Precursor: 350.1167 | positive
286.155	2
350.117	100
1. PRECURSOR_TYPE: [M+H]+
2. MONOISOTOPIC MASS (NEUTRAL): 349.1096
3. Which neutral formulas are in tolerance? C16H19N3O4S (-0.6 ppm), C16H25ClFNS2 (-1.9 ppm), C13H20FN3O5S (-3.9 ppm); 44 CHNOPSFCl formulas within 5 ppm
4. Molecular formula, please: C16H19N3O4S
5. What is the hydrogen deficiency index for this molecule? 9
6. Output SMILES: CN(c1ccc(C(=O)O)cc1)S(=O)(=O)c1c2c(nn1C)CCCC2
7. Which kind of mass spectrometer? Orbitrap ID-X
8. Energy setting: NCE 15%
